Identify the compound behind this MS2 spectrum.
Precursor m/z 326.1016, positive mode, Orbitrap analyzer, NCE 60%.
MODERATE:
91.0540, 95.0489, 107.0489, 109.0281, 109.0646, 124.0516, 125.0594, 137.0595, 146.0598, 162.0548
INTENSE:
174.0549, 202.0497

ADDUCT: [M+H]+
FORMULA: C18H15NO5
SMILES: COc1ccc(OCC(=O)Nc2cc(=O)oc3ccccc23)cc1
NAME: 2-(4-methoxyphenoxy)-N-(2-oxo-2H-chromen-4-yl)acetamide
